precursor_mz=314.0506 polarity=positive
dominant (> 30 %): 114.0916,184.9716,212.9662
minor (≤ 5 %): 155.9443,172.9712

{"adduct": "[M+H]+", "formula": "C12H16BrN3O2", "fragments": "212.9662 C7H6BrN2O+, 184.9716 C6H6BrN2+, 114.0916 C6H12NO+", "groups": "amide, tertiary amine, pyridine, morpholine, aryl bromide", "smiles": "O=C(CN1CCOCC1C)Nc1ccc(Br)cn1", "instrument": "Bruker timsTOF Pro 2", "collision_energy": "40 eV", "ccs": "164.5"}
